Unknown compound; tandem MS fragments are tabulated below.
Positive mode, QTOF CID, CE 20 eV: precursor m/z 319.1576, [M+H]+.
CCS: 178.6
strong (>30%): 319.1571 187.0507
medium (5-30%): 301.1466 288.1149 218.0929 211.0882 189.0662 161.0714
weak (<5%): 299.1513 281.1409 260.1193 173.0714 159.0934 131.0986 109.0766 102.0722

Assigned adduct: [M+H]+. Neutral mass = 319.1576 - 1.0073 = 318.1503 Da.
Mass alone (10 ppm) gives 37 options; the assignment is C16H19FN4O2, error +3.5 ppm, RDBE 9.
Formulas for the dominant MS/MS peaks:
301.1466 C16H18FN4O+, loss of water (H2O)
288.1149 C15H15FN3O2+, loss of methylamine (CH5N)
218.0929 C11H12N3O2+, loss of C5H8FN
189.0662 C10H9N2O2+, loss of C6H11FN2
187.0507 C10H7N2O2+, loss of C6H13FN2
161.0714 C9H9N2O+, loss of C7H11FN2O
Fragment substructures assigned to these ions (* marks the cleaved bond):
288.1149 *CC1CC(F)CN1C(=O)c1cnc2ccc(C)cn2c1=O
218.0929 *CN(*)C(=O)c1cnc2ccc(C)cn2c1=O
189.0662 *C(=O)c1cnc2ccc(C)cn2c1=O
187.0507 *C(=O)c1cnc2ccc(C)cn2c1=O
Solution: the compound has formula C16H19FN4O2 and SMILES CNCC1CC(F)CN1C(=O)c1cnc2ccc(C)cn2c1=O.
